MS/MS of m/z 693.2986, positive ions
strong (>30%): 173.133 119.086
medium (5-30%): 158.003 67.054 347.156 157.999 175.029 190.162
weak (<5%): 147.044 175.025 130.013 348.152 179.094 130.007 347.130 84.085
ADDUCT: [2M+H]+
NEUTRAL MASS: 346.1463
FORMULA: C17H22N4O2S
GROUPS: amide, thioether, benzene ring
SMILES: O=C(CSc1n[nH]c(=O)[nH]1)NCC1(c2ccc(C)c(C)c2)CCC1
INSTRUMENT: Bruker timsTOF Pro 2
COLLISION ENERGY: 60 eV
CCS: 266.5
